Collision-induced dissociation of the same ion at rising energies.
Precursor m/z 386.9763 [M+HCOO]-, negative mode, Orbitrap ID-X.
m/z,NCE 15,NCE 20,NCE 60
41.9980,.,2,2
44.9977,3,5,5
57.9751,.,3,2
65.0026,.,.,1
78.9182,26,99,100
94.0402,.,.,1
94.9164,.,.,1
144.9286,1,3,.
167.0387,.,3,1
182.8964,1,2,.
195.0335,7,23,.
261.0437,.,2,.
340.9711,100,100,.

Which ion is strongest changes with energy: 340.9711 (C11H10BrN4O2S-) at the low end, 78.9182 (Br-) at the high end.
- Top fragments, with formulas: 340.9711 C11H10BrN4O2S-, 78.9182 Br-
- Empirical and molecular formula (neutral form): C11H11BrN4O2S
- Proposed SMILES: Cc1nnc(N2CC(NC(=O)c3ccc(Br)o3)C2)s1
